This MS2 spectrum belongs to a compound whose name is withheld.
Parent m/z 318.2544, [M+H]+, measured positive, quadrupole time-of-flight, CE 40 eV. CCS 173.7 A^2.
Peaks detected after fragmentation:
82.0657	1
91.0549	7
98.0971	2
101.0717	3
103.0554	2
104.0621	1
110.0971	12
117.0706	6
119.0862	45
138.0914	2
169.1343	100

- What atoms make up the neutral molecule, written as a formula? C19H31N3O
- 2D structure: CNC(=O)CN1CCC(CN(C)C(C)c2cccc(C)c2)CC1
- What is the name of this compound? N-methyl-2-[4-({methyl[1-(3-methylphenyl)ethyl]amino}methyl)piperidin-1-yl]acetamide
